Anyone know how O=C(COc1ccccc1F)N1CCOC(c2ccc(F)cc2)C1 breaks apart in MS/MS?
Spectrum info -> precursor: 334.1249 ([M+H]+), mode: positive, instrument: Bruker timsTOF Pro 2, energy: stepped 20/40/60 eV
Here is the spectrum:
77.0386[15]  95.0297[20]  97.0451[24]  103.0546[9]  109.0452[29]  122.0519[13]  123.0608[12]  124.0570[10]  125.0403[30]  137.0662[7]  138.0717[13]  148.0568[10]  150.0718[14]  164.0875[33]  182.0980[28]  194.0981[42]  197.0613[17]  334.1257[100]
